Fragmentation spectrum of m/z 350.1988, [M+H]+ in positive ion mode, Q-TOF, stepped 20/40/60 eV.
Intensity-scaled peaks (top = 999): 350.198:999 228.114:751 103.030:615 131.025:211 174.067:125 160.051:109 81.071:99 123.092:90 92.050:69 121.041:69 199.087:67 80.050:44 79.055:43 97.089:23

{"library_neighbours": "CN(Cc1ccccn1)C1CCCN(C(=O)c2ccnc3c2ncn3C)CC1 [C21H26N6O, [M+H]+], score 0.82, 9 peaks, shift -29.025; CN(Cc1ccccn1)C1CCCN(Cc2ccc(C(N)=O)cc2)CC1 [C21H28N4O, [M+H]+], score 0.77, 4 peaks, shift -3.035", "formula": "C20H23N5O", "fragments": "228.114 C13H14N3O+; 131.025 C7H3N2O+; 103.030 C6H3N2+", "groups": "amide, tertiary amine, nitrile, pyridine", "smiles": "CN(Cc1ccccn1)C1CCCN(C(=O)c2ccc(C#N)cn2)CC1"}
